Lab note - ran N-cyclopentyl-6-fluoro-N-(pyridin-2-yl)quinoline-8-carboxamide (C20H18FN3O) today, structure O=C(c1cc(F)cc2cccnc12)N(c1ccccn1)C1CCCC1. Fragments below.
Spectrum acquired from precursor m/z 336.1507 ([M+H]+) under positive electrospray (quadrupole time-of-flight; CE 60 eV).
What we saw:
{"ms2": [
  {"mz": 99.0237, "intensity": 3},
  {"mz": 100.0188, "intensity": 2},
  {"mz": 119.0300, "intensity": 5},
  {"mz": 126.0347, "intensity": 23},
  {"mz": 146.0406, "intensity": 100},
  {"mz": 154.0409, "intensity": 10},
  {"mz": 174.0356, "intensity": 29}
]}
